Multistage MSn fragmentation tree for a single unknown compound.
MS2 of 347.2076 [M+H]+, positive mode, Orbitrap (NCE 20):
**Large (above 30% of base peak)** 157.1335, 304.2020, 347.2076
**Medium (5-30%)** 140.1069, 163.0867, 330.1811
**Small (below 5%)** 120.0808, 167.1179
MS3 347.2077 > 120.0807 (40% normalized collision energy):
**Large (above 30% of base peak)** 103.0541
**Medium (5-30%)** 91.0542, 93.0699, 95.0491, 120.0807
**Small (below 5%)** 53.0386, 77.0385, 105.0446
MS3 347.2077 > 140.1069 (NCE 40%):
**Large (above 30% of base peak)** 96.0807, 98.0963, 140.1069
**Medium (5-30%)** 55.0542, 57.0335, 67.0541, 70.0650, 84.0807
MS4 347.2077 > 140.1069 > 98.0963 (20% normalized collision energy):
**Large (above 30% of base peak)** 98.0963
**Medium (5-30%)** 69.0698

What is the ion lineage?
C18H27N4O3+ -(C10H17N3O3)-> C8H10N+
C18H27N4O3+ -(C10H13N3O2)-> C8H14NO+ -(C2H2O)-> C6H12N+
Molecular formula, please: C18H26N4O3
Output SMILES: NC(=O)NC(Cc1ccccc1)C(=O)NCC1CN2CCCC2CO1
